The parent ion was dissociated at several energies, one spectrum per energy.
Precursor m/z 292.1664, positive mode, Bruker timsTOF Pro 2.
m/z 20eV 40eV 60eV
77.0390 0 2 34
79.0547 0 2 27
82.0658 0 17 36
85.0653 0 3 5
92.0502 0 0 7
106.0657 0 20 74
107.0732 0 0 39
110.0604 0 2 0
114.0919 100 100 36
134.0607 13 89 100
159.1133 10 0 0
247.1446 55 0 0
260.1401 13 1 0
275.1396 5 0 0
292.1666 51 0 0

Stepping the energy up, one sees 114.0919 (C6H12NO+) lose its lead to 134.0607 (C8H8NO+).
ADDUCT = [M+H]+
FORMULA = C15H21N3O3
SMILES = COCC1(C(N)=O)CCCN1C(=O)Cc1ccc(C)nc1
NAME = 2-(methoxymethyl)-1-[2-(6-methylpyridin-3-yl)acetyl]pyrrolidine-2-carboxamide
